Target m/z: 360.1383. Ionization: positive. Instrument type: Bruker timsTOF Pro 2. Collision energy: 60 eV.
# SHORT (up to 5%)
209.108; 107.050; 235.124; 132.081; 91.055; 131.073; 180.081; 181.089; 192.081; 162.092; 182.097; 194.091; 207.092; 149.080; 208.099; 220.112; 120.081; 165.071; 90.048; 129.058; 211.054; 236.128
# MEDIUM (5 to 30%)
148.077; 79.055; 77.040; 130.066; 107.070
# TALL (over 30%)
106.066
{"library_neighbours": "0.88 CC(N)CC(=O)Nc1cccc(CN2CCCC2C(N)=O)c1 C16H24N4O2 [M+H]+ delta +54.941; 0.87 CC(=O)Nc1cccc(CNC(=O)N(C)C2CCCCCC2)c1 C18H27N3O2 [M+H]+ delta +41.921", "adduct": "[M+H]+", "candidate_formulas": "C18H21N3O3S (+1.8 ppm), C13H16F3N7O2 (-2.0 ppm), C14H23ClN5O2P (+9.0 ppm); 80 CHNOPSFCl formulas within 10 ppm", "formula": "C18H21N3O3S", "fragments": "235.124 C16H15N2+; 209.108 C14H13N2+; 148.077 C9H10NO+; 132.081 C9H10N+; 130.066 C9H8N+; 106.066 C7H8N+; 79.055 C6H7+; 77.040 C6H5+", "diagnostic_ions": "91.055 = benzyl/tropylium, 77.040 = phenyl", "smiles": "CC(=O)Nc1cccc(CN2CCCc3ccc(S(N)(=O)=O)cc32)c1"}
